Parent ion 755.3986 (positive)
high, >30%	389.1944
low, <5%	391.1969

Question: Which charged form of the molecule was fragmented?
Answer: [2M+Na]+
Question: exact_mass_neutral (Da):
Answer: 366.2056
Question: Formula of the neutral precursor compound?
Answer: C21H26N4O2
Question: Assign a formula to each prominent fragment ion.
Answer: 389.1944 C21H26N4NaO2+
Question: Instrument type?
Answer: Bruker timsTOF Pro 2
Question: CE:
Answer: 20 eV
Question: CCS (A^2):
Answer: 276.8
